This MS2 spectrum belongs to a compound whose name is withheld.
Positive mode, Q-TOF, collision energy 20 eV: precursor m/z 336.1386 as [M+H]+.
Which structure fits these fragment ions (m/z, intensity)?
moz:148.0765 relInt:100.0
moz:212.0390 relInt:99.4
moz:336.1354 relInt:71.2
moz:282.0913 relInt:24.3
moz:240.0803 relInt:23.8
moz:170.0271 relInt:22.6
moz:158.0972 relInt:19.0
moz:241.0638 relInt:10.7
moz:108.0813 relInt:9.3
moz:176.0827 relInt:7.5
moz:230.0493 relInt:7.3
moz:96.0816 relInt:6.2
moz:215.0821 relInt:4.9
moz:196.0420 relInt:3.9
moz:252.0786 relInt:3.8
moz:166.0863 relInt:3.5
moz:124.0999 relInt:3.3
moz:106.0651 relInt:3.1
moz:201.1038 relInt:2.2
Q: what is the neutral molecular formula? C16H21N3O3S. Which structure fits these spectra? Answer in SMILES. CC(=O)Nc1cc(S(=O)(=O)N(CCC#N)CC2CC2)ccc1C.
